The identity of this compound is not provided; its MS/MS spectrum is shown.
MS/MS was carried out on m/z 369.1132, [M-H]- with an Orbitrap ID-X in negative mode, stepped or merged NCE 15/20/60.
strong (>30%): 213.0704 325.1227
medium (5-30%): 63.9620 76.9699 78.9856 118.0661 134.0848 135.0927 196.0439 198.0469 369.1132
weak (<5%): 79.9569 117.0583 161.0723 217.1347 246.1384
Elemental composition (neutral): C16H22N2O6S. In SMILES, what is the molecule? O=C(O)C1(C(=O)NC(C)c2cccc(NS(C)(=O)=O)c2)CCOCC1.
